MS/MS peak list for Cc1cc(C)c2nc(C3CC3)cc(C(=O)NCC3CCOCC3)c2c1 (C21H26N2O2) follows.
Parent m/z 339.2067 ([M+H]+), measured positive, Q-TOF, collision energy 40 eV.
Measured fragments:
tall | 339.2077
medium | 196.1129, 197.1201, 198.1282, 214.1231, 224.1079, 241.1345
short | 156.0815, 181.0892, 183.1045, 226.1251, 311.2120
Ion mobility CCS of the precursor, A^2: 191.9
